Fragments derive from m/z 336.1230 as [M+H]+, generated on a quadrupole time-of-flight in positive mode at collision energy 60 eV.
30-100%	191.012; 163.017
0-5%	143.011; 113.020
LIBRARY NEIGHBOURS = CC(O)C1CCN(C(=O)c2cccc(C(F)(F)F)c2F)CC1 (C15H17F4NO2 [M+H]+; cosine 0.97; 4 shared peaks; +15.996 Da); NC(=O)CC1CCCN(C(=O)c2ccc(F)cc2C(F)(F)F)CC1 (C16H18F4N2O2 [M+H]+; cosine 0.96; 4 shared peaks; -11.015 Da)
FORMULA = C15H17F4NO3
PRECURSOR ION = C15H18F4NO3+
SMILES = C1CC(O)(COC)CCN1C(=O)c1cc(C(F)(F)F)ccc1F
